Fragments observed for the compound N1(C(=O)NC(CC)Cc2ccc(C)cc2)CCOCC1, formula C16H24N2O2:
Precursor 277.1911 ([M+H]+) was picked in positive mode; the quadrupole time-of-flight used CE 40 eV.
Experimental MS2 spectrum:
• 105.0704 / 100 "C8H9+"
• 88.0762 / 27 "C4H10NO+"
• 79.0547 / 6 "C6H7+"
• 77.0392 / 5 "C6H5+"
• 103.0548 / 5 "C8H7+"
• 114.0555 / 5 "C5H8NO2+"
• 70.0659 / 5 "C4H8N+"
• 70.0293 / 3 "C3H4NO+"
